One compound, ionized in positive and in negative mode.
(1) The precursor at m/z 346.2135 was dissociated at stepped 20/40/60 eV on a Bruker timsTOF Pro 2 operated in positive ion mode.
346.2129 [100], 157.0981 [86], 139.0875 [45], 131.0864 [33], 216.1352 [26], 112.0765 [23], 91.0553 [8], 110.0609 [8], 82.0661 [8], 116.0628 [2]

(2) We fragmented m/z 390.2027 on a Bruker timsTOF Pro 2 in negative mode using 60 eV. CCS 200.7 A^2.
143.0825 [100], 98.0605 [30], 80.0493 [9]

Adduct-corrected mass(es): 345.2062 from 346.2135 as [M+H]+, 345.2045 from 390.2027 as [M+HCOO]-.
FORMULA: C19H27N3O3
FRAGMENTS: from the [M+H]+ precursor, 216.1352 C9H18N3O3+, 157.0981 C7H13N2O2+, 139.0875 C7H11N2O+, 131.0864 C10H11+, 112.0765 C6H10NO+
SMILES: NC(=O)C1(O)CCCN(CCC(=O)NC2CCCc3ccccc32)C1
NAME: 3-hydroxy-1-{2-[(1,2,3,4-tetrahydronaphthalen-1-yl)carbamoyl]ethyl}piperidine-3-carboxamide
